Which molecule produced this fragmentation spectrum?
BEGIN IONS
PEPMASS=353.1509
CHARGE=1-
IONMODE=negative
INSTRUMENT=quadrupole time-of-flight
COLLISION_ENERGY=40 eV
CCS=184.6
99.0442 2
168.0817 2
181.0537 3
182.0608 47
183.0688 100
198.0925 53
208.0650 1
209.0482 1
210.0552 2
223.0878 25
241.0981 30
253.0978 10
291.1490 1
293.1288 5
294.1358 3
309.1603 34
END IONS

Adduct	[M-H]-
Neutral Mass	354.1580
Precursor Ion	C20H21N2O4-
Fragments	309.1603 C19H21N2O2-, 293.1288 C18H17N2O2-, 253.0978 C15H13N2O2-, 241.0981 C14H13N2O2-, 223.0878 C14H11N2O-, 198.0925 C13H12NO-, 183.0688 C12H9NO-, 182.0608 C12H8NO-
Neutral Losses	CO2 (carbon dioxide) to 309.1603
Formula	C20H22N2O4
Rdbe	11
Groups	carboxylic acid; amide; methoxy; aniline nitrogen; benzene ring; piperidine
Smiles	c1ccc(Nc2ccccc2C(=O)N2CCCC(C(=O)O)C2)cc1OC
Name	1-{2-[(3-methoxyphenyl)amino]benzoyl}piperidine-3-carboxylic acid
